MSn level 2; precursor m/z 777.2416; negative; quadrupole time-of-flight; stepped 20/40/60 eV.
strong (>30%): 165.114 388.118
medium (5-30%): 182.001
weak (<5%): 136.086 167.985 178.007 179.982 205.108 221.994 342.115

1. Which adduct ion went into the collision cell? [2M-H]-
2. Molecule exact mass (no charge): 389.1255
3. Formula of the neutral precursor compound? C18H20ClN5O3
4. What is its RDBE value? 11
5. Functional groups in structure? amide, lactam, benzene ring, piperidine, aryl chloride
6. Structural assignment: Cc1nc(C2CCCN(C(=O)CN3C(=O)COc4ccc(Cl)cc43)C2)n[nH]1
